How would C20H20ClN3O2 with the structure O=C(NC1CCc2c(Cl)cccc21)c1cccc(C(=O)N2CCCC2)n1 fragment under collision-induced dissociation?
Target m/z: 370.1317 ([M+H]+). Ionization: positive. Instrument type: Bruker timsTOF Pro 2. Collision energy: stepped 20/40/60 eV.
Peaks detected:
m/z 70.066 = 5 C4H8N+ / 78.034 = 14 C5H4N+ / 104.016 = 2 / 106.029 = 14 C6H4NO+ / 115.054 = 39 C9H7+ / 116.062 = 48 C9H8+ / 121.040 = 18 C6H5N2O+ / 147.091 = 6 C9H11N2+ / 149.034 = 4 C7H5N2O2+ / 151.031 = 72 C9H8Cl+ / 175.087 = 34 C10H11N2O+ / 203.083 = 8 / 220.108 = 100 C11H14N3O2+
